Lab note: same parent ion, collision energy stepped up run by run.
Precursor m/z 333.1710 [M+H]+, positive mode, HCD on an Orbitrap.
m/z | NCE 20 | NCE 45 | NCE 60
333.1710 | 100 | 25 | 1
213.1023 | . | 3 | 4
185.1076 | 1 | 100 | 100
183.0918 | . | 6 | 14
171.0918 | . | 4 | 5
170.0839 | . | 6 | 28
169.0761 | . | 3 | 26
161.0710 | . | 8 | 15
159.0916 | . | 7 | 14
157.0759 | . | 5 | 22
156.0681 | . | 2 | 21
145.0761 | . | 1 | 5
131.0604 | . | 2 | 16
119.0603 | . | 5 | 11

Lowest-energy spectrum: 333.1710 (C20H21N4O+) on top. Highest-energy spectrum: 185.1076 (C12H13N2+) on top.
Fragments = 185.1076 C12H13N2+, 183.0918 C12H11N2+, 170.0839 C11H10N2+, 169.0761 C11H9N2+, 161.0710 C9H9N2O+, 159.0916 C10H11N2+, 157.0759 C10H9N2+, 156.0681 C10H8N2+
Formula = C20H20N4O
Smiles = Cc1ccc2oc(N3CCC(c4nc5ccccc5[nH]4)CC3)nc2c1
